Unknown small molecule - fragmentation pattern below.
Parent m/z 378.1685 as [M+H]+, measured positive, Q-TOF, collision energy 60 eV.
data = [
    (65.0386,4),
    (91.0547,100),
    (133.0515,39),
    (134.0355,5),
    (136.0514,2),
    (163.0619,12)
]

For [M+H]+ the neutral molecule weighs 378.1685 - 1.0073 = 377.1612.
Mass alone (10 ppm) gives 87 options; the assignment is C19H19N7O2, error +3.2 ppm, RDBE 14.
Reading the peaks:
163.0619 C7H7N4O+, loss of C12H13N3O
134.0355 C6H4N3O+, loss of C13H16N4O
133.0515 C6H5N4+, loss of C13H15N3O2
91.0547 C7H7+, loss of C12H13N7O2; benzyl/tropylium
Substructures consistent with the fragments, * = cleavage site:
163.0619 *Cn1cnc2c(cnn2C)c1=O
91.0547 *Cc1ccccc1
The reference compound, Cc1cc(NC(=O)Cn2cnc3c(cnn3C)c2=O)n(Cc2ccccc2)n1, has the formula C19H19N7O2.
